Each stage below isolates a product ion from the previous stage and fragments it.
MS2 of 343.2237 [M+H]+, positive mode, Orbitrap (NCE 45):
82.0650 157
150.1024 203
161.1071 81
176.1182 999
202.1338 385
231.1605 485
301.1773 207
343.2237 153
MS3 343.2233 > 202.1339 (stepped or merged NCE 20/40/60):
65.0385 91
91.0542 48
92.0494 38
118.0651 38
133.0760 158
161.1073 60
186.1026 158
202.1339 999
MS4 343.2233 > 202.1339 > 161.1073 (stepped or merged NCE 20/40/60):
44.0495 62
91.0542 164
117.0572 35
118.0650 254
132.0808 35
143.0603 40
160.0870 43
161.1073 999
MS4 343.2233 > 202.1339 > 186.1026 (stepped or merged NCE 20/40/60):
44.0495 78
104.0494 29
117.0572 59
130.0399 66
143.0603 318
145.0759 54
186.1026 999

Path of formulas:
C18H27N6O+ -(C6H11N3O)-> C12H16N3+ -(C2H3N)-> C10H13N2+
C18H27N6O+ -(C6H11N3O)-> C12H16N3+ -(CH4)-> C11H12N3+
- What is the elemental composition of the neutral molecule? C18H26N6O
- Proposed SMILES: o1nc(C(C)C)nc1CN1CCN(c2nc(C)nc3c2CCC3)CC1
- Which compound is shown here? 1-{2-methyl-5H,6H,7H-cyclopenta[d]pyrimidin-4-yl}-4-{[3-(propan-2-yl)-1,2,4-oxadiazol-5-yl]methyl}piperazine
